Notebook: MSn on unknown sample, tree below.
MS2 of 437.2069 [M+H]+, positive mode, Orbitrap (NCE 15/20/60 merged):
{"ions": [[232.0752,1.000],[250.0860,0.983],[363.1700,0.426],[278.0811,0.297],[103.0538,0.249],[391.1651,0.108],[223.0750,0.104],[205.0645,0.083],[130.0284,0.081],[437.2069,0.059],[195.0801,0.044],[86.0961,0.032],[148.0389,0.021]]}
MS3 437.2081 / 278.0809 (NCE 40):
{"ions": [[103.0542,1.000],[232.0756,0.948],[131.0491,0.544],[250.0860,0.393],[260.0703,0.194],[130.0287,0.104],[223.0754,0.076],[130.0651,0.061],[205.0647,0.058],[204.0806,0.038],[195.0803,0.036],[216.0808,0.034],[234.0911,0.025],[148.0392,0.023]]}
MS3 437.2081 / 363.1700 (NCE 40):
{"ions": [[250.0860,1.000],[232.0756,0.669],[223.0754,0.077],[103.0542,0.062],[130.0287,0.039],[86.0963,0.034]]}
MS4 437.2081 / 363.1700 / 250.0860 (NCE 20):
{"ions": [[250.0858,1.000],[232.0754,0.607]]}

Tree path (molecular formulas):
C25H29N2O5+, minus C8H17NO2 gives C17H12NO3+
C25H29N2O5+, minus C3H6O2 gives C22H23N2O3+, minus C6H11NO gives C16H12NO2+
{"formula": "C25H28N2O5", "smiles": "C1(=O)c2ccccc2C(=O)N1C(Cc1ccccc1)C(=O)NC(CC(C)C)C(=O)OCC"}
